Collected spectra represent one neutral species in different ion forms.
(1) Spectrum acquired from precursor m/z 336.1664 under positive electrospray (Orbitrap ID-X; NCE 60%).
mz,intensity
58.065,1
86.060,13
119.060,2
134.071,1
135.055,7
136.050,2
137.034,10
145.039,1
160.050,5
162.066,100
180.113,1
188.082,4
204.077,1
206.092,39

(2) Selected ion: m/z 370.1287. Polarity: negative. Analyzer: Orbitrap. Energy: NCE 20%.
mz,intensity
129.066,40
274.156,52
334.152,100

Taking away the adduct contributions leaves 335.1591 from 336.1664 as [M+H]+, 335.1593 from 370.1287 as [M+Cl]-.
Formula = C15H21N5O4
Fragments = from the [M+Cl]- precursor, 334.152 C15H20N5O4-; 129.066 C5H9N2O2-
Name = N4-[6-(morpholin-4-yl)pyridin-3-yl]morpholine-2,4-dicarboxamide
Smiles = NC(=O)C1CN(C(=O)Nc2ccc(N3CCOCC3)nc2)CCO1
